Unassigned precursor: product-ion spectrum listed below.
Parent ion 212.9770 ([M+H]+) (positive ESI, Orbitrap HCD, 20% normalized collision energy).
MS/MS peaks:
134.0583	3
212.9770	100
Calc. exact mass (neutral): 211.9698
Which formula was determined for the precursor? C6H6BrN4+
Formula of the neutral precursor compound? C6H5BrN4
Compute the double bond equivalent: 6
So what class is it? Pyrrolopyrimidines
Functional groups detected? pyrimidine; aryl bromide
Elucidated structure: Nc1[nH]cnc2ncc(Br)c1-2
